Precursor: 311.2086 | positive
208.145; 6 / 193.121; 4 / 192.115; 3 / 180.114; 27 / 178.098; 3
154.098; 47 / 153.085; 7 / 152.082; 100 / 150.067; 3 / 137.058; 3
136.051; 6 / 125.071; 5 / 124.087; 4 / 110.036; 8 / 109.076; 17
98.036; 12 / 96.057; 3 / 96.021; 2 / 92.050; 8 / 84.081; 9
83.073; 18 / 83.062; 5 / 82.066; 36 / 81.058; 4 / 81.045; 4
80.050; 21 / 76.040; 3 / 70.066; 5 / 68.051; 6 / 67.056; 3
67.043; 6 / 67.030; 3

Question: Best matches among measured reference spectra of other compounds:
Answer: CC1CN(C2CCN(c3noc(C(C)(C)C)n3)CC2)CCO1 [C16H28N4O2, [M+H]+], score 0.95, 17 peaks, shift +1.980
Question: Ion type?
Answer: [M+H]+
Question: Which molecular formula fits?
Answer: C15H26N4O3
Question: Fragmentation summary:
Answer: 180.114 C9H14N3O+, 154.098 C7H12N3O+, 152.082 C7H10N3O+, 82.066 C5H8N+, 80.050 C5H6N+
Question: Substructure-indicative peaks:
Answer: 84.081 = tetrahydropyridinium (piperidine type)
Question: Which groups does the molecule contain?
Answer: carbamate, piperidine
Question: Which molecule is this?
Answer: ethyl N-[1-(5-tert-butyl-1,2,4-oxadiazol-3-yl)piperidin-4-yl]-N-methylcarbamate
Question: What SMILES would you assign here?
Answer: CCOC(=O)N(C)C1CCN(c2noc(C(C)(C)C)n2)CC1
Question: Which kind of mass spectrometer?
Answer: Bruker timsTOF Pro 2
Question: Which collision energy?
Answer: 60 eV
Question: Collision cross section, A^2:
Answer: 177.7
